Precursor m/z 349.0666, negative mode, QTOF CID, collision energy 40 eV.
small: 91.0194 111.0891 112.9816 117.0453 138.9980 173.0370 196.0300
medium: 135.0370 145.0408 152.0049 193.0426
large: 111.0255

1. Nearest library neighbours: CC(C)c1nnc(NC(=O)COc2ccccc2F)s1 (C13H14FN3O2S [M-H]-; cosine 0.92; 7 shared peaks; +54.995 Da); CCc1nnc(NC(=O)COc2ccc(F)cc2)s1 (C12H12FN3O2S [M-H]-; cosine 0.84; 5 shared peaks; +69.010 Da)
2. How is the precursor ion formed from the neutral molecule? [M-H]-
3. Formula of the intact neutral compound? C16H15FN2O4S
4. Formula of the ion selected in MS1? C16H14FN2O4S-
5. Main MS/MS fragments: 152.0049 C6H4N2OS-, 111.0255 C6H4FO-, 91.0194 C6H3O-
6. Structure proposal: c1cccc(OCC(=O)Nc2nc(C)c(C(=O)OCC=C)s2)c1F
